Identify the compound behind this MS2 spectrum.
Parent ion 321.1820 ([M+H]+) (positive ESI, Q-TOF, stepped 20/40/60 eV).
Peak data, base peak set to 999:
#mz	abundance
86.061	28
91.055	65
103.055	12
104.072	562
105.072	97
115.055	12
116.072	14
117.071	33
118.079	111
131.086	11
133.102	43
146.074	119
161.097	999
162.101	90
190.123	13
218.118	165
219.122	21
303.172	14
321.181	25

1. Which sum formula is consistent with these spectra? C17H24N2O4
2. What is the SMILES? CC(C)(C)c1ccc(C(=O)NCC(=O)N2CC(O)C(O)C2)cc1
